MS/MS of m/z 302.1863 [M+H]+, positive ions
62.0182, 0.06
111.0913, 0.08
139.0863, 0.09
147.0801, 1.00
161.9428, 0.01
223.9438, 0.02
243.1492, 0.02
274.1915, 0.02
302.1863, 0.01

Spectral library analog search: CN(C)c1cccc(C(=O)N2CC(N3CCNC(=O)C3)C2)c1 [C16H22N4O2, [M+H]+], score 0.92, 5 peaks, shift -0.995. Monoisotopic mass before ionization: 301.1790. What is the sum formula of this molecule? C17H23N3O2. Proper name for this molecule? 4-[1-(4-Propylbenzoyl)azetidin-3-yl]piperazin-2-one. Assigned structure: CCCc1ccc(C(=O)N2CC(N3CCNC(=O)C3)C2)cc1. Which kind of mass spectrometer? Orbitrap ID-X. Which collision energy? 30% (normalized).
